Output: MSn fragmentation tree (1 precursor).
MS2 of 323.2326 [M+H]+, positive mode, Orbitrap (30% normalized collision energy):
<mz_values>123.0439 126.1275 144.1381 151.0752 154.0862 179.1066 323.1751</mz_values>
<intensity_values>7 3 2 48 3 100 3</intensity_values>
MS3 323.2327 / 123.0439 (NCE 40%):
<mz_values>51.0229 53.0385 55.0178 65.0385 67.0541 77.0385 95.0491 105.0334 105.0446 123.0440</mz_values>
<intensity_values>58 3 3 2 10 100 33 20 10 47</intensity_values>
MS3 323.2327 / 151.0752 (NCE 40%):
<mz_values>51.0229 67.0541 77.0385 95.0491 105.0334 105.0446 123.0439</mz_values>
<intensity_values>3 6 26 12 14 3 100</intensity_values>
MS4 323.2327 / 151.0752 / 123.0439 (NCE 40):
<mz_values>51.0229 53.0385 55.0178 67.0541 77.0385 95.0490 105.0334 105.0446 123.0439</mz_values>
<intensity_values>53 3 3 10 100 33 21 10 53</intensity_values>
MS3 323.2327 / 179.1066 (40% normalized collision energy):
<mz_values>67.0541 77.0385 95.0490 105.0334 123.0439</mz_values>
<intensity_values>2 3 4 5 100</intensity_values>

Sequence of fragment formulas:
C18H31N2O3+, minus C9H20N2O gives C9H11O2+, minus C2H4 gives C7H7O2+
C18H31N2O3+, minus C7H16N2O gives C11H15O2+
Q: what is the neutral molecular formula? C18H30N2O3. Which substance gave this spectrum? N-(3,4-diethoxybenzyl)-N-[3-(4-morpholinyl)propyl]amine. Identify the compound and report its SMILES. CCOc1ccc(CNCCCN2CCOCC2)cc1OCC.
